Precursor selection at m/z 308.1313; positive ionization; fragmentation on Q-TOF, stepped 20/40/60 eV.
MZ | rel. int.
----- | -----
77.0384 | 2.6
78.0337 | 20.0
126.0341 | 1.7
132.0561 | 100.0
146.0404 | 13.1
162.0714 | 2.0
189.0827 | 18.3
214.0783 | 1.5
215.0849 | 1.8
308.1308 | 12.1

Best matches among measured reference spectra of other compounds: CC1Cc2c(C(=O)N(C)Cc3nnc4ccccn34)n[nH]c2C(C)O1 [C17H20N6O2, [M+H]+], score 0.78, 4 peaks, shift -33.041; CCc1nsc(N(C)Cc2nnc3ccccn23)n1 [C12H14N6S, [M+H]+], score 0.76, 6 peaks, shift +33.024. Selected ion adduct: [M+H]+. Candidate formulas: C17H14FN5 (+2.3 ppm), C8H20ClF2N5O3 (+5.7 ppm), C14H20F3NOS (+7.3 ppm); 31 CHNOPSFCl formulas within 10 ppm. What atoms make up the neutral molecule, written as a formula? C17H14FN5. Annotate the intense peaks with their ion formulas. 189.0827 C11H10FN2+; 146.0404 C9H5FN+; 132.0561 C7H6N3+. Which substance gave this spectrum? 7-fluoro-N-methyl-N-({[1,2,4]triazolo[4,3-a]pyridin-3-yl}methyl)quinolin-2-amine. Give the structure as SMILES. CN(Cc1nnc2ccccn12)c1ccc2ccc(F)cc2n1.
